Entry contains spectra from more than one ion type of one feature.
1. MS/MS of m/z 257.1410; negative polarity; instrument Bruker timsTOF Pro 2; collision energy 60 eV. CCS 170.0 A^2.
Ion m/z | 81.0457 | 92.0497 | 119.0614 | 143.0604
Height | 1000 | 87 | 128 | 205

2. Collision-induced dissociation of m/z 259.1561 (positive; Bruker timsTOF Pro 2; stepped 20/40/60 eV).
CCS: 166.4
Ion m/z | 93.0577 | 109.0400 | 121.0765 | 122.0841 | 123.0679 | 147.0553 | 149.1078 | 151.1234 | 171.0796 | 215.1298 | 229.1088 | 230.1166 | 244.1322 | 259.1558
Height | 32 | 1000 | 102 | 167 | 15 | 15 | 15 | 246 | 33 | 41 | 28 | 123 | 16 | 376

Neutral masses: 258.1483 from 257.1410 as [M-H]-; 258.1488 from 259.1561 as [M+H]+.
FORMULA: C14H18N4O
FRAGMENTS: from the [M+H]+ precursor, 230.1166 C12H14N4O+; 151.1234 C9H15N2+; 122.0841 C7H10N2+; 121.0765 C7H9N2+; 109.0400 C5H5N2O+
SMILES: CCN(C)c1cccc(NC(=O)c2cc(C)n[nH]2)c1
